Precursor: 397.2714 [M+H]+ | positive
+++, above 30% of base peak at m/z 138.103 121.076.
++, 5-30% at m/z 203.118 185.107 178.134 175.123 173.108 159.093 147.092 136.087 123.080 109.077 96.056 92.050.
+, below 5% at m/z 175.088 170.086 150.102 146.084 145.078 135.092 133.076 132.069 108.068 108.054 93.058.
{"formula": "C22H32N6O", "fragments": "178.134 C10H16N3+; 175.123 C11H15N2+; 147.092 C9H11N2+; 138.103 C7H12N3+; 121.076 C7H9N2+", "smiles": "CCC(NC(=O)C1CCN(c2ccc(C)cn2)CC1)c1nnc2n1CCCCC2", "instrument": "Bruker timsTOF Pro 2", "collision_energy": "60 eV", "ccs": "193.3"}
